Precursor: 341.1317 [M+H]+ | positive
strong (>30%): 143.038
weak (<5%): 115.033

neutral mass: 340.1237
candidate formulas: C17H14F2N6 (-1.1 ppm), C14H21ClN6S (+2.1 ppm), C16H18F2N2O4 (+2.8 ppm), C10H17N10O2P (-8.6 ppm), C13H18FN6O2P (+9.2 ppm); 69 CHNOPSFCl formulas within 10 ppm
formula: C14H21ClN6S
precursor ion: C14H22ClN6S+
smiles: Cn1nc(C)c(Cl)c1CN1CCN(c2nc(CC)ns2)CC1
instrument: Bruker timsTOF Pro 2
collision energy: 40 eV
ccs: 185.8
